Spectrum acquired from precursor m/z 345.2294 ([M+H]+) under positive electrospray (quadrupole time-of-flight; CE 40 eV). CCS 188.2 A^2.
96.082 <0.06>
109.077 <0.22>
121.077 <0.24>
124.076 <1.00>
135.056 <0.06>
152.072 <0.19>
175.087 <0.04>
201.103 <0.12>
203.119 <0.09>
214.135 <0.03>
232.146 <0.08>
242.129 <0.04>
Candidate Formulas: C19H28N4O2 (+2.6 ppm), C14H29ClN8 (+5.1 ppm), C14H26F2N8 (-7.9 ppm), C24H28N2 (-9.1 ppm); 22 CHNOPSFCl formulas within 10 ppm
Formula: C19H28N4O2
Name: 1-{[(1-cyclopropylethyl)carbamoyl]methyl}-N-(6-methylpyridin-2-yl)piperidine-3-carboxamide
Smiles: Cc1cccc(NC(=O)C2CCCN(CC(=O)NC(C)C3CC3)C2)n1
